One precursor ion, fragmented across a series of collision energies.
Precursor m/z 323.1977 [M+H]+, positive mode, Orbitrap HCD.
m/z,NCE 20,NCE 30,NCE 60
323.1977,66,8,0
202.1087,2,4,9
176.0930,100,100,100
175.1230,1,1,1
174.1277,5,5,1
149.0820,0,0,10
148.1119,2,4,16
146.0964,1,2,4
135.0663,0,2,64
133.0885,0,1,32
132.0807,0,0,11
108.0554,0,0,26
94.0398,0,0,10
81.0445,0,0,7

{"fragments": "176.0930 C8H10N5+; 148.1119 C10H14N+; 135.0663 C6H7N4+; 133.0885 C9H11N+; 132.0807 C9H10N+", "formula": "C18H22N6", "smiles": "Cc1cccc(N2CCN(c3nccn4c(C)nnc34)CC2)c1C"}
